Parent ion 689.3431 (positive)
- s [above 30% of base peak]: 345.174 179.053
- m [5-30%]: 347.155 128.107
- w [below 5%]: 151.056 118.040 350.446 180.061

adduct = [2M+H]+
formula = C18H24N4OS
groups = amide, thioether, benzene ring, piperidine
smiles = CCSCc1ccc(C(=O)N2CCC(c3n[nH]c(C)n3)CC2)cc1
instrument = Bruker timsTOF Pro 2
collision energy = stepped 20/40/60 eV
ccs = 271.8
